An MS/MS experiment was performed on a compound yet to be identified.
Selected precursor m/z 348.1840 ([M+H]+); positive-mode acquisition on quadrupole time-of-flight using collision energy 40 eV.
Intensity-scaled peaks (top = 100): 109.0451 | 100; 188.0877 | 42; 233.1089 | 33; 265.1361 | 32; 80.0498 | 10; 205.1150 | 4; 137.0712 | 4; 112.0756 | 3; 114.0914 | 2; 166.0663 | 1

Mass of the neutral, [M+H]+ basis: 348.1840 - 1.0073 = 347.1767 Da
Elemental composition C17H22FN5O2 (+2.8 ppm, RDBE 9), picked from 39 formulas within 10 ppm.
Peak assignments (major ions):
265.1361 C14H18FN2O2+, loss of C3H5N3
233.1089 C13H14FN2O+, loss of C4H9N3O
205.1150 C12H14FN2+, loss of C5H9N3O2
137.0712 C7H9N2O+, loss of C10H14FN3O
112.0756 C6H10NO+, loss of C11H13FN4O
109.0451 C7H6F+, loss of C10H17N5O2; fluorobenzyl
80.0498 C5H6N+, loss of C12H17FN4O2
Fragmentation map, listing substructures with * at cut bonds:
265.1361 *C1CC(OC)CN1CC(=O)NCc1ccccc1F
233.1089 *C1CC(*)N(CC(=O)NCc2ccccc2F)C1
112.0756 *CN1CC(OC)CC1*
109.0451 *Cc1ccccc1F
This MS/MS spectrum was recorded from COC1CC(c2nncn2C)N(CC(=O)NCc2ccccc2F)C1, which has the formula C17H22FN5O2.
